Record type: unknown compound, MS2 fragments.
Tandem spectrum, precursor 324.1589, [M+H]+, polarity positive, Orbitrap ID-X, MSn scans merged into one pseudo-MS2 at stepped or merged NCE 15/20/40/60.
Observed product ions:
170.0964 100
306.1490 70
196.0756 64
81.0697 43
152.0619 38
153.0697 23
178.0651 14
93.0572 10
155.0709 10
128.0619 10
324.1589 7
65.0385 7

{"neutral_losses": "H2O (water) to 306.1490", "formula": "C20H21NO3", "smiles": "C1CCCC(C(=O)Nc2ccccc2-c2ccccc2)C1C(=O)O"}
